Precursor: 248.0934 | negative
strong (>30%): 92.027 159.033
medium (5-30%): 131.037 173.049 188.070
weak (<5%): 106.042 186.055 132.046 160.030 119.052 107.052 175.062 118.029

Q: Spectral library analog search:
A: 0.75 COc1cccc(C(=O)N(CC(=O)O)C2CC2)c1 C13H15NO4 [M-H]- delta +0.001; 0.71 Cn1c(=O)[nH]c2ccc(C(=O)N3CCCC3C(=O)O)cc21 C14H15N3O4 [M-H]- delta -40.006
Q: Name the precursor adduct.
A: [M-H]-
Q: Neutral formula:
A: C13H15NO4
Q: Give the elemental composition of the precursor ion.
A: C13H14NO4-
Q: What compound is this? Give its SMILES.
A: COc1cccc(C(=O)NC2(CC(=O)O)CC2)c1
Q: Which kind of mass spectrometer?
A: Bruker timsTOF Pro 2
Q: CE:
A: 60 eV
Q: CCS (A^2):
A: 159.2
